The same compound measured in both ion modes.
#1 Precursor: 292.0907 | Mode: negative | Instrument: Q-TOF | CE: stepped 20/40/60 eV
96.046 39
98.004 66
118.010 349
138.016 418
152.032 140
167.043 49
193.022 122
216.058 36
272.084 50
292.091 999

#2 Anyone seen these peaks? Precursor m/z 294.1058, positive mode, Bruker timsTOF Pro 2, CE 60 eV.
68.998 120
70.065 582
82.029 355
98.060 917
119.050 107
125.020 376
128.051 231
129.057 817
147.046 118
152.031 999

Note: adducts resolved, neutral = 293.0980 from 292.0907 as [M-H]-, 293.0985 from 294.1058 as [M+H]+.
1. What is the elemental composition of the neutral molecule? C14H13F2N3O2
2. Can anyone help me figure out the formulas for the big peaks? from the [M-H]- precursor, 193.022 C9H3F2N2O-, 152.032 C8H4F2N-, 138.016 C7H2F2N-, 118.010 C7HFN-, 98.004 C7N-
3. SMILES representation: N#Cc1c(F)cc(CNC(=O)C2CCCC(=O)N2)cc1F
4. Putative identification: N-[(4-cyano-3,5-difluorophenyl)methyl]-6-oxopiperidine-2-carboxamide
